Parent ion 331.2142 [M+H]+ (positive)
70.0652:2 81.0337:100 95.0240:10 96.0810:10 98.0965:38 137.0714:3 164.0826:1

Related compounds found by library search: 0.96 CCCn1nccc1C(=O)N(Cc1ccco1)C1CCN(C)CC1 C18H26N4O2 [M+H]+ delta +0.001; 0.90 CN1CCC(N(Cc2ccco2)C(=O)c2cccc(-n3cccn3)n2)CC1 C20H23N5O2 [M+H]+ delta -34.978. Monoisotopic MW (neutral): 330.2056. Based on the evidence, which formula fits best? C18H26N4O2. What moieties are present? amide, tertiary amine, piperidine, furan, pyrazole. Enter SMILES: C1CN(C)CCC1N(Cc1ccco1)C(=O)c1ccnn1C(C)C. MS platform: Bruker timsTOF Pro 2. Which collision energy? 40 eV. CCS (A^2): 178.6.
